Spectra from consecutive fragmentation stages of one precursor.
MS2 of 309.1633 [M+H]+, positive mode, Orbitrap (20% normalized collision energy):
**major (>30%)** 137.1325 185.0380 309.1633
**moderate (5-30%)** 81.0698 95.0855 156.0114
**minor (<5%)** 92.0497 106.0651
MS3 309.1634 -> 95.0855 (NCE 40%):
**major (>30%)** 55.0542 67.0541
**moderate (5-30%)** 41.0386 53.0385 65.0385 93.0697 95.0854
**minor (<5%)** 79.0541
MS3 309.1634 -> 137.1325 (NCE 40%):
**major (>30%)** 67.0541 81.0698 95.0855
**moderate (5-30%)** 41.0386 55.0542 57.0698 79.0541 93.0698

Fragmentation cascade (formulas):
C16H25N2O2S+ -(C9H14N2O2S)-> C7H11+
C16H25N2O2S+ -(C6H8N2O2S)-> C10H17+
Question: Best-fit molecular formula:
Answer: C16H24N2O2S
Question: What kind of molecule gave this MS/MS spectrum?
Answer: Benzene and substituted derivatives / Benzenesulfonamides
Question: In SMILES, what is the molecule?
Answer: c1(N)cccc(S(=O)(=O)N2CC3(C)CC2CC(C)(C)C3)c1
